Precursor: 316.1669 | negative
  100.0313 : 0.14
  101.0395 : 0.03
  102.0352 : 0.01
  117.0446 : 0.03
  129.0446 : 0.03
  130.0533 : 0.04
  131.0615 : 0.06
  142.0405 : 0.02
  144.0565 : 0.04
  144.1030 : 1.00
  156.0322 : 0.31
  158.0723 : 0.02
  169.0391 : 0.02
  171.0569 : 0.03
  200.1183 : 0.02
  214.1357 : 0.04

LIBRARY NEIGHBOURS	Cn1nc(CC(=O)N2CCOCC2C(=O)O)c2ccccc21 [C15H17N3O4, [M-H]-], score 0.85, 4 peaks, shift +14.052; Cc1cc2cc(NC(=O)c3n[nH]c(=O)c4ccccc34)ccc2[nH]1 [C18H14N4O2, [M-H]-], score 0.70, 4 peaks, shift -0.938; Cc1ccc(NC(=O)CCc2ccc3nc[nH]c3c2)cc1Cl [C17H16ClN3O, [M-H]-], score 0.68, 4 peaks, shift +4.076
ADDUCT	[M-H]-
CANDIDATE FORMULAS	C17H23N3O3 (+0.7 ppm), C10H23N9OS (-1.4 ppm), C14H24FN3O4 (-2.9 ppm), C12H23F4N3O2 (+4.8 ppm), C15H22F3N3O (+8.4 ppm); 23 CHNOPSFCl formulas within 10 ppm
FORMULA	C17H23N3O3
FRAGMENTS	214.1357 C13H16N3-; 156.0322 C9H4N2O-; 144.1030 C7H14NO2-; 131.0615 C8H7N2-; 130.0533 C8H6N2-; 117.0446 C7H5N2-
SMILES	Cn1nc(CC(=O)N(CC(=O)O)CC(C)(C)C)c2ccccc21
INSTRUMENT	Bruker timsTOF Pro 2
COLLISION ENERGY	60 eV
CCS	183.8
